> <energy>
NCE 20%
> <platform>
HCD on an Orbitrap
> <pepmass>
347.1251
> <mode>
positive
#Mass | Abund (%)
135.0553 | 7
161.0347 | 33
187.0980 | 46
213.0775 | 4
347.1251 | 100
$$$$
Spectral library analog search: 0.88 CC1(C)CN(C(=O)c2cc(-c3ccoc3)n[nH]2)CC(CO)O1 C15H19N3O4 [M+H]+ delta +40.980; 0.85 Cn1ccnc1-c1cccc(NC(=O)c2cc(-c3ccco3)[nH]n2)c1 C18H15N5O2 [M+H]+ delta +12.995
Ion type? [M+H]+
Formula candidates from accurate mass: C18H14N6O2 (0.0 ppm), C15H18ClF3N4 (+1.8 ppm), C9H23ClN6O4S (-3.4 ppm); 43 CHNOPSFCl formulas within 5 ppm
Formula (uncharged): C18H14N6O2
Which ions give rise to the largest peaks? 187.0980 C10H11N4+; 161.0347 C8H5N2O2+; 135.0553 C7H7N2O+
Lost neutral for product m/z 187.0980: C8H4N2O2
SMILES: O=C(Nc1ccc(Nc2ncccn2)cc1)c1cn[nH]c1-c1ccco1
